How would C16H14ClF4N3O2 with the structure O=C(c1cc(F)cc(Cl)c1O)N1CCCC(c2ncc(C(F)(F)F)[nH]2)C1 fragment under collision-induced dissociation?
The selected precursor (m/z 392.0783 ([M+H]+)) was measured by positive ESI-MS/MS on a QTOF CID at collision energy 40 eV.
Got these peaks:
220.106 : 100%, 172.981 : 98%, 191.080 : 59%, 203.080 : 7%, 116.991 : 4%, 163.049 : 4%, 171.074 : 2%, 200.100 : 2%
Collision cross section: 181.8
